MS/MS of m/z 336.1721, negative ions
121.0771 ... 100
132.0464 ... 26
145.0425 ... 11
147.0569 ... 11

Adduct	[M-H]-
Formula	C20H23N3O2
Precursor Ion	C20H22N3O2-
Groups	amide, lactam, benzene ring, pyridine
Smiles	Cc1ccnc(C)c1NC(=O)C(C(C)C)N1Cc2ccccc2C1=O
Instrument	Bruker timsTOF Pro 2
Collision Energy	40 eV
Ccs	183.8
